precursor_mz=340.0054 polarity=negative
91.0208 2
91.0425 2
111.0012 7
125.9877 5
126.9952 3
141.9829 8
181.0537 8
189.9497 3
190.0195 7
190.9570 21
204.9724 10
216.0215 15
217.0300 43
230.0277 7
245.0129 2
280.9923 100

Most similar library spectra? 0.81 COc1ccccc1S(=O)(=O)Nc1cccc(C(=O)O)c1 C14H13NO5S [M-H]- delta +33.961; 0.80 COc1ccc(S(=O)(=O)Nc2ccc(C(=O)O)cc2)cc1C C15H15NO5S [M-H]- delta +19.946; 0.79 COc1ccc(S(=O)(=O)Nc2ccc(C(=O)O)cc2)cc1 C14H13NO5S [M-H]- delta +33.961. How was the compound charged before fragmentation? [M-H]-. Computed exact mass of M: 341.0125. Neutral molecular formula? C14H12ClNO5S. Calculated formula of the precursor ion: C14H11ClNO5S-. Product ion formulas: 280.9923 C12H8ClNO3S-; 230.0277 C12H8NO2S-; 204.9724 C7H6ClO3S-; 190.9570 C6H4ClO3S-; 111.0012 C6H4Cl-. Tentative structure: COc1cc(S(=O)(=O)Nc2cccc(C(=O)O)c2)ccc1Cl. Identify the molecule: 3-(4-chloro-3-methoxybenzenesulfonamido)benzoic acid. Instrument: Bruker timsTOF Pro 2. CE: 40 eV. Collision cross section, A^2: 174.6.
